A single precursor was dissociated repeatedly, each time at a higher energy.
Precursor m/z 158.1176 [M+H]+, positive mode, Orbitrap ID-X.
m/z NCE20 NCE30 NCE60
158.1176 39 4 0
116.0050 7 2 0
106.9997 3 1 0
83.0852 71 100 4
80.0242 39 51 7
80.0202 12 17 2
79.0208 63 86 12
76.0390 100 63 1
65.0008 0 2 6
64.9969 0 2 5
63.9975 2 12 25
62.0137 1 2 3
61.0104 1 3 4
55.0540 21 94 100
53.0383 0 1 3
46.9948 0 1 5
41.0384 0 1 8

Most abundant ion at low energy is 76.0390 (C2H6NO2+); at high energy it is 55.0540 (C4H7+).
1. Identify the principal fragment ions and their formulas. 83.0852 C6H11+, 76.0390 C2H6NO2+, 55.0540 C4H7+
2. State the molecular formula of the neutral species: C8H15NO2
3. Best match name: N-cyclohexylglycine
4. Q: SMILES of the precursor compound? O=C(O)CNC1CCCCC1
